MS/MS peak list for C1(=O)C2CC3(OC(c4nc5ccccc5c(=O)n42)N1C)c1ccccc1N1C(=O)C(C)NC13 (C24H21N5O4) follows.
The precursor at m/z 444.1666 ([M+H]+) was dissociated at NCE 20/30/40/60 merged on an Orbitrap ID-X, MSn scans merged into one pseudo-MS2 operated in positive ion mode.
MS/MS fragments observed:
>30%	240.0770 [C13H10N3O2+] 228.0770 [C12H10N3O2+] 171.0918 [C11H11N2+] 171.0554 [C10H7N2O+] 130.0287 [C8H4NO+]
5-30%	426.1563 [C24H20N5O3+] 199.0867 [C12H11N2O+] 169.0762 [C11H9N2+]
